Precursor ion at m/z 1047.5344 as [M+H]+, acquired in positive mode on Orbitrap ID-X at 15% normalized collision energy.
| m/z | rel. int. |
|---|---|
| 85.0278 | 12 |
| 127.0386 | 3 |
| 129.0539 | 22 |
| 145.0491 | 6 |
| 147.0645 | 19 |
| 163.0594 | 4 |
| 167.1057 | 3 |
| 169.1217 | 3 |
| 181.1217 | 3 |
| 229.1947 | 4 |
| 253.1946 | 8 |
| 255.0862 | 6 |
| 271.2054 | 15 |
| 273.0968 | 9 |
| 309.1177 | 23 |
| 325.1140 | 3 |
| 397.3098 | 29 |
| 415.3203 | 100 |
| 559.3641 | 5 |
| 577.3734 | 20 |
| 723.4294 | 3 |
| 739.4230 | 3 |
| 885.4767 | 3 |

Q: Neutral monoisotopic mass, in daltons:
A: 1046.5298
Q: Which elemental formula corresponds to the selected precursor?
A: C51H83O22+
Q: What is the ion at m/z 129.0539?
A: C6H9O3+
Q: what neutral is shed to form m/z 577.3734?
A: C18H30O14
Q: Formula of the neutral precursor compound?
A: C51H82O22
Q: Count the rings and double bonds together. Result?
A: 11
Q: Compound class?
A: Steroids and steroid derivatives
Q: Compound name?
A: Pseudoprotogracillin
Q: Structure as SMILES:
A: CC1=C(CCC(C)COC2OC(CO)C(O)C(O)C2O)OC2CC3C4CC=C5CC(OC6OC(CO)C(O)C(OC7OC(CO)C(O)C(O)C7O)C6OC6OC(C)C(O)C(O)C6O)CCC5(C)C4CCC3(C)C12
